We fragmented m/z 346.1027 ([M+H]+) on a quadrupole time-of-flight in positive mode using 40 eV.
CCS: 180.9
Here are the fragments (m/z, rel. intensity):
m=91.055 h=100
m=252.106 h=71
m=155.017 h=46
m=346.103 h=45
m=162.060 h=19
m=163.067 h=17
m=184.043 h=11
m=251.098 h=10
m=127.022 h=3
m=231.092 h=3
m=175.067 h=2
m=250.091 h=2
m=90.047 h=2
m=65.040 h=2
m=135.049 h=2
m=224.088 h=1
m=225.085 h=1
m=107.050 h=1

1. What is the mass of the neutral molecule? 345.0947
2. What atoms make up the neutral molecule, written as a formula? C17H16FN3O2S
3. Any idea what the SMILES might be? O=S(=O)(NC)c1cccc(CNc2ccnc3c(F)cccc23)c1
